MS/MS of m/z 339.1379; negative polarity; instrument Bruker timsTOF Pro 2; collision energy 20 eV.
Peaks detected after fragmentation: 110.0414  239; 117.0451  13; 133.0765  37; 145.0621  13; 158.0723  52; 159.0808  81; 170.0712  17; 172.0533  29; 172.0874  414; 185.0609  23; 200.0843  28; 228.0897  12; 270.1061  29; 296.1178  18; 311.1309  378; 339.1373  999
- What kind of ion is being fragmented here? [M-H]-
- Molecular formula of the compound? C17H17FN6O
- Structure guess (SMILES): Cc1ccc(NCC(=O)Nc2cccc(F)c2)cc1-n1nnnc1C
